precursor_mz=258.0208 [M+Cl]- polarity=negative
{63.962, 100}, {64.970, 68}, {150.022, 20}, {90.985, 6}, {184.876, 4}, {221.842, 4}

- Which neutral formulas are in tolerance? C7H13NO5S (-0.2 ppm), C5H7F2N5O3 (-1.3 ppm), C8H6FN5O2 (+3.8 ppm); 7 CHNOPSFCl formulas within 5 ppm
- Chemical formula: C7H13NO5S
- Major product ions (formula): 150.022 C4H8NO3S-; 64.970 HO2S-; 63.962 O2S-
- Ring/double-bond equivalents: 2
- Elucidated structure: O=C(O)CCS(=O)(=O)N1CCOCC1
- Which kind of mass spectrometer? Orbitrap ID-X
- CE: NCE 60%
